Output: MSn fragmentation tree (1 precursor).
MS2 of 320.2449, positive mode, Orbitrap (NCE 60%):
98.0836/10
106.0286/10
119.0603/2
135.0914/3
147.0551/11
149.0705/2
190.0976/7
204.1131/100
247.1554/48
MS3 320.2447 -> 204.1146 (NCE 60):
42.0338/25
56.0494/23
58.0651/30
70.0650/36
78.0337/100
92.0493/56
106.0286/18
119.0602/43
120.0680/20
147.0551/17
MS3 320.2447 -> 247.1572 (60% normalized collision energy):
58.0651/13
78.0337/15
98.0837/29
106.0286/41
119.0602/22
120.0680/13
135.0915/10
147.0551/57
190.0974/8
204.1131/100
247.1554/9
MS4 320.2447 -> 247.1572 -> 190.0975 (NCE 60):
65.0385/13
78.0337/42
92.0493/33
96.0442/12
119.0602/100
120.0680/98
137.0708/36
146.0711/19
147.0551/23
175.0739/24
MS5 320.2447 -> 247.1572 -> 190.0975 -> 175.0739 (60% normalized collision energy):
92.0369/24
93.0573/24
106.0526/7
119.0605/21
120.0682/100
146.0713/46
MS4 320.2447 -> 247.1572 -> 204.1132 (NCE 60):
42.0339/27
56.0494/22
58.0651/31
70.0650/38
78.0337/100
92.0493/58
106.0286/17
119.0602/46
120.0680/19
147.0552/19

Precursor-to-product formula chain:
C17H30N5O+ -(C6H16N2)-> C11H14N3O+
C17H30N5O+ -(C4H11N)-> C13H19N4O+ -(C3H7N)-> C10H12N3O+ -(CH3)-> C9H9N3O+
C17H30N5O+ -(C4H11N)-> C13H19N4O+ -(C2H5N)-> C11H14N3O+
1. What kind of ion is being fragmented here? [M+H]+
2. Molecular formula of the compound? C17H29N5O
3. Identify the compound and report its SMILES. CCN(CC)CCNC(=O)c1ccc(N2CCN(C)CC2)nc1
